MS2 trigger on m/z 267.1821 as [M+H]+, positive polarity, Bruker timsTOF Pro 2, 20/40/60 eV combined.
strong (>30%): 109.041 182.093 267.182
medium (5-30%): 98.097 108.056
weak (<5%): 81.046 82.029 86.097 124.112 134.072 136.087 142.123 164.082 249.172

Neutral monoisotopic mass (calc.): 266.1743. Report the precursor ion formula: C13H23N4O2+. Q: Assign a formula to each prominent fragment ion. 182.093 C8H12N3O2+, 109.041 C5H5N2O+, 108.056 C5H6N3+. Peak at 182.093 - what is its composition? C8H12N3O2+. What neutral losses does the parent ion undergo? C5H11N (piperidine) to 182.093. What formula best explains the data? C13H22N4O2. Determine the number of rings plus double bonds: 5. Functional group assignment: amide; alcohol; tertiary amine; piperidine; pyrazole. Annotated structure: Cn1cc(C(=O)NC(CO)CN2CCCCC2)cn1. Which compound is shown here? N-[1-hydroxy-3-(piperidin-1-yl)propan-2-yl]-1-methyl-1H-pyrazole-4-carboxamide.
